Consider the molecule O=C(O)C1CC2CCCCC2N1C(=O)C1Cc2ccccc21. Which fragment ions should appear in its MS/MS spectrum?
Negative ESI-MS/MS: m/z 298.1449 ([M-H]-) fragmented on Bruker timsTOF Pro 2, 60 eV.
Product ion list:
big peaks, over 30% | 168.103 [C9H14NO2-] 131.050 [C9H7O-]
mid-size peaks, 5 to 30% | 130.042 [C9H6O-]
small peaks, up to 5% | 117.034 [C8H5O-]
Collision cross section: 176.4
